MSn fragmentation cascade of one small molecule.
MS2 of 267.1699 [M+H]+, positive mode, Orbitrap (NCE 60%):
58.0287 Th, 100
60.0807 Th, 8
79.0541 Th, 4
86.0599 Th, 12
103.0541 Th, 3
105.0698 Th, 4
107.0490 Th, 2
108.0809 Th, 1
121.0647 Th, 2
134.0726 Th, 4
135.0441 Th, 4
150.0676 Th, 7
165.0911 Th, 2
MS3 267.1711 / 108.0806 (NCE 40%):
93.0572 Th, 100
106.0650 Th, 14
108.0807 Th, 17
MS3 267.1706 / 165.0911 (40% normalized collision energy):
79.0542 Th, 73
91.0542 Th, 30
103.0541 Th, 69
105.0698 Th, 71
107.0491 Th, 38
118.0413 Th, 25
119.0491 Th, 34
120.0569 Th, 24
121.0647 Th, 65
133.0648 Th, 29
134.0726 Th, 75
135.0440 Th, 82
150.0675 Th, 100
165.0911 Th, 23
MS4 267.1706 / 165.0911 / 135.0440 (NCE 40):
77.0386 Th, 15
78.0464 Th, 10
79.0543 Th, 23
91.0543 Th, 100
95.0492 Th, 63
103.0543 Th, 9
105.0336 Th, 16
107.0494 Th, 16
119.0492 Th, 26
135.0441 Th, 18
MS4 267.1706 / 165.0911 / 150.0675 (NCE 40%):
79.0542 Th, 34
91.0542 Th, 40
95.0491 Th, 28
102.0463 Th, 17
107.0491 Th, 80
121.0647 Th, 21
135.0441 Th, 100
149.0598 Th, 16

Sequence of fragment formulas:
C14H23N2O3+, minus C4H10N2O gives C10H13O2+, minus C2H6 gives C8H7O2+
C14H23N2O3+, minus C4H10N2O gives C10H13O2+, minus CH3 gives C9H10O2+
{"formula": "C14H22N2O3", "smiles": "CCN(C)C(=O)NCCc1ccc(OC)c(OC)c1"}
